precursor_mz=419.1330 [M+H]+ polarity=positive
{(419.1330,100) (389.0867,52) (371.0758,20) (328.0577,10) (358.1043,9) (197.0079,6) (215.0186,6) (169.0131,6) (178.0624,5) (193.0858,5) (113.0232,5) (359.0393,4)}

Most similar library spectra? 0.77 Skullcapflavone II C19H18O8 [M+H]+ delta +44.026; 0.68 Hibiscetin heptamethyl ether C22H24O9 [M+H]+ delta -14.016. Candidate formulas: C13H26N2O11S (0.0 ppm), C15H20F6N4OS (-1.1 ppm), C21H22O9 (-1.6 ppm), C25H20ClFN2O (+2.2 ppm); 112 CHNOPSFCl formulas within 5 ppm. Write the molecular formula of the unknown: C21H22O9. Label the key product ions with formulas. 389.0867 C19H17O9+, 371.0758 C19H15O8+, 358.1043 C19H18O7+, 193.0858 C11H13O3+, 178.0624 C10H10O3+. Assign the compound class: Flavonoids. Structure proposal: COc1cc(-c2cc(=O)c3c(O)c(OC)c(OC)c(OC)c3o2)cc(OC)c1OC. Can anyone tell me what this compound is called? Gardenin A. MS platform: Orbitrap ID-X, MSn scans merged into one pseudo-MS2. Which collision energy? stepped or merged NCE 20/40/45/60.
